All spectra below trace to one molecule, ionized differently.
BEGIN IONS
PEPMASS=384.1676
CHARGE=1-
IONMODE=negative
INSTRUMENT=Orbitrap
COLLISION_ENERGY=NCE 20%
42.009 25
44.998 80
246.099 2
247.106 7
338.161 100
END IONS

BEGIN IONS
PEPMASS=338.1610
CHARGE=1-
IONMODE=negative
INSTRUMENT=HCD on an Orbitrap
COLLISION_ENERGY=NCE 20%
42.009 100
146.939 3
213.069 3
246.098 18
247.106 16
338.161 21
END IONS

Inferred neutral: 339.1694 from 384.1676 as [M+HCOO]-; 339.1683 from 338.1610 as [M-H]-
Formula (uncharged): C18H21N5O2. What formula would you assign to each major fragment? from the [M+HCOO]- precursor, 338.161 C18H20N5O2-. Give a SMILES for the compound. CCOc1cc(CNc2nnnn2C)ccc1OCc1ccccc1.
